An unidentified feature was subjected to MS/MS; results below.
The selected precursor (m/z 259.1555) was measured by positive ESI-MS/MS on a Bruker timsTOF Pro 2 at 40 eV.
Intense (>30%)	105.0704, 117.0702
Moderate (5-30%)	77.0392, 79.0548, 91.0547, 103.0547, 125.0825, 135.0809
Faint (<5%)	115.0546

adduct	[M+H]+
neutral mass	258.1481
precursor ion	C14H19N4O+
fragments	135.0809 C9H11O+, 125.0825 C5H9N4+, 117.0702 C9H9+, 105.0704 C8H9+, 103.0547 C8H7+, 91.0547 C7H7+, 79.0548 C6H7+, 77.0392 C6H5+
diagnostic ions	91.0547 = benzyl/tropylium, 77.0392 = phenyl
formula	C14H18N4O
rdbe	8
groups	alcohol, aniline nitrogen, benzene ring
smiles	n1c(NCc2ccc(CCO)cc2)nnc(C)c1C
